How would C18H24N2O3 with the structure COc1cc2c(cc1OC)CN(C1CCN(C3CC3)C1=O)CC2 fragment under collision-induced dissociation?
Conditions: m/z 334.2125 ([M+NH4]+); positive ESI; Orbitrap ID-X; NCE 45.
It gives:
93.0698/5
120.0806/50
126.0912/7
150.0912/38
151.0990/17
168.1019/94
193.1335/94
207.1134/4
235.1445/100
263.1393/27
334.2130/49
